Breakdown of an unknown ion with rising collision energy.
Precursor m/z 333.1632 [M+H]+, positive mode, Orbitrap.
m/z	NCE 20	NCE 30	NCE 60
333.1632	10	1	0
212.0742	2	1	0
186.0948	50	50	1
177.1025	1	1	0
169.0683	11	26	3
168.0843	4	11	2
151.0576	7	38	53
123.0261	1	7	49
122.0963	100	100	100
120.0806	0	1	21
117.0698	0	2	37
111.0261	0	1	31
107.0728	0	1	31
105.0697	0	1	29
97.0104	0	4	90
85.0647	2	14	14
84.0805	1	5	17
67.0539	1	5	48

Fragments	186.0948 C9H16NOS+, 169.0683 C9H13OS+, 168.0843 C9H14NS+, 151.0576 C9H11S+, 123.0261 C7H7S+, 122.0963 C8H12N+, 120.0806 C8H10N+, 111.0261 C6H7S+
Formula	C18H24N2O2S
Smiles	C(O)CC(CCNC(=O)Nc1ccc(C)c(C)c1)c1cccs1
